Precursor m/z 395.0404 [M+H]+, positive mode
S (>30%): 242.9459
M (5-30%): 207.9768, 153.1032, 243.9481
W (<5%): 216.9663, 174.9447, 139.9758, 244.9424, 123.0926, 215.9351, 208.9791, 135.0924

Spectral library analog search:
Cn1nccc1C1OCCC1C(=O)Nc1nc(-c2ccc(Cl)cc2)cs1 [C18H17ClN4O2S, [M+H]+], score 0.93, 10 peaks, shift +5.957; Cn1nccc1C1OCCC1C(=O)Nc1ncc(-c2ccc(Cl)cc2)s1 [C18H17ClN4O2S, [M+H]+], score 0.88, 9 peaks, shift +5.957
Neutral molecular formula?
C16H15ClN4O2S2
Calc. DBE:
11
Annotation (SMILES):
Cn1nccc1C1OCCC1C(=O)Nc1nc(-c2ccc(Cl)s2)cs1
Which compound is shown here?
(2R,3R)-N-[4-(5-chlorothiophen-2-yl)-1,3-thiazol-2-yl]-2-(1-methyl-1H-pyrazol-5-yl)oxolane-3-carboxamide
Which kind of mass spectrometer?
Bruker timsTOF Pro 2
Energy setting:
40 eV
Collision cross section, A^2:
187.4
